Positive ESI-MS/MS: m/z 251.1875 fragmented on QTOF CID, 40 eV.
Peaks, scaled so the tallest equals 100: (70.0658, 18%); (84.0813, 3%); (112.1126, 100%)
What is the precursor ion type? [M+H]+
Elemental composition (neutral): C13H22N4O
In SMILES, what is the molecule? CCCN1CCCC1C(=O)Nc1cc(C)nn1C
Name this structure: N-(1,3-dimethyl-1H-pyrazol-5-yl)-1-propylpyrrolidine-2-carboxamide
